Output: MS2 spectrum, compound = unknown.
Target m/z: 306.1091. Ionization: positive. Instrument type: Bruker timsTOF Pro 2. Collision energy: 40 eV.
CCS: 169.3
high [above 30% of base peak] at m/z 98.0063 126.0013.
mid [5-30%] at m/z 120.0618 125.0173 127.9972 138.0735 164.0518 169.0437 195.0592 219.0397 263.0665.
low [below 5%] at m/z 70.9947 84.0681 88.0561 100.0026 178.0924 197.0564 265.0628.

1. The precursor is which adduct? [M+H]+
2. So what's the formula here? C12H17F2N3O2S
3. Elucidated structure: Cc1cc(C(=O)N2CCN(CC(F)(F)CO)CC2)ns1
